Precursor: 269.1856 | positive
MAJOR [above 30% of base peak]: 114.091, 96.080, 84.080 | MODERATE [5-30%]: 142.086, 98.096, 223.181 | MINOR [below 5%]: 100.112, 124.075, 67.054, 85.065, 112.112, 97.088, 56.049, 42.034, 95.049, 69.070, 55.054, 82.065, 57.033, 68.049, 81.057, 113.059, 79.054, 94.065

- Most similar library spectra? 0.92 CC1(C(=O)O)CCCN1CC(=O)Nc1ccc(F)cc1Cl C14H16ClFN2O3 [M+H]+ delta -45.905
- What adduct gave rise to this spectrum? [M+H]+
- If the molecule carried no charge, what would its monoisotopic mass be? 268.1787
- Proposed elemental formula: C14H24N2O3
- Annotate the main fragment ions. 142.086 C7H12NO2+, 114.091 C6H12NO+, 98.096 C6H12N+, 96.080 C6H10N+, 84.080 C5H10N+
- Structure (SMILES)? CC1CCN(C(=O)CN2CCCC2(C)C(=O)O)CC1
- Instrument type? Orbitrap ID-X
- Collision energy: 60% (normalized)
